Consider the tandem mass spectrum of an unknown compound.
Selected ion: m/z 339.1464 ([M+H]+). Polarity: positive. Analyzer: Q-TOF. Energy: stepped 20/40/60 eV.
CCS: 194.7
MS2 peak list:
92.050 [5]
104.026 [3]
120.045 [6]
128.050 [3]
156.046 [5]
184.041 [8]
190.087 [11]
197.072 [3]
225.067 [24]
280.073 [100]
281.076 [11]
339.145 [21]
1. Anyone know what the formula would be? C18H18N4O3
2. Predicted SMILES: c1(C)noc2ncc(NC(=O)c3cccc(C(=O)NCCC)c3)cc12
3. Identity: N1-{3-methyl-[1,2]oxazolo[5,4-b]pyridin-5-yl}-N3-propylbenzene-1,3-dicarboxamide
